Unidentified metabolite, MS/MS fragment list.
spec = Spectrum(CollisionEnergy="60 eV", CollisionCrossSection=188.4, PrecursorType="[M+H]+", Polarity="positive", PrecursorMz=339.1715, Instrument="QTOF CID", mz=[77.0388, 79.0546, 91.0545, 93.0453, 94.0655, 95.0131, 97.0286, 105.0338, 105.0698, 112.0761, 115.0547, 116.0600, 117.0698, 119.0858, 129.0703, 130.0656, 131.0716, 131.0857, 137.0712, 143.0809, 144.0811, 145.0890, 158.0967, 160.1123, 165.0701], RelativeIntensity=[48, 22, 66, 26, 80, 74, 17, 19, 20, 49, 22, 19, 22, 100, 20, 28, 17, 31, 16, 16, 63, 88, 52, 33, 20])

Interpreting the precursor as [M+H]+ gives M = 339.1715 - 1.0073, i.e. 338.1642 Da.
45 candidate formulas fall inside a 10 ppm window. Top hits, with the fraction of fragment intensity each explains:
C17H23FN2O4 +0.1 ppm, 96%
C20H22N2O3 +3.5 ppm, 98%
C15H23ClN6O +6.0 ppm, 94%
C17H26N2O3S -6.5 ppm, 96%
C14H23N6O2P +6.5 ppm, 94%
Tied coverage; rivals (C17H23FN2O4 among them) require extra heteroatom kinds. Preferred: C20H22N2O3, +3.5 ppm, RDBE 11.
Explained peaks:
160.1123 C11H14N+, loss of C9H9NO3
158.0967 C11H12N+, loss of C9H11NO3
145.0890 C10H11N+, loss of C10H12NO3
144.0811 C10H10N+, loss of C10H13NO3
119.0858 C9H11+, loss of C11H12N2O3
91.0545 C7H7+, loss of C13H16N2O3; benzyl/tropylium
77.0388 C6H5+, loss of C14H18N2O3; phenyl
Annotation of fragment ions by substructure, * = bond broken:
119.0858 *C(*)c1ccc(C)cc1C
Spectrum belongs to 2-(2,4-dimethylphenyl)-4-{[5-(furan-2-yl)-1,2-oxazol-3-yl]methyl}morpholine (C20H22N2O3); structure given as Cc1ccc(C2CN(Cc3cc(-c4ccco4)on3)CCO2)c(C)c1.
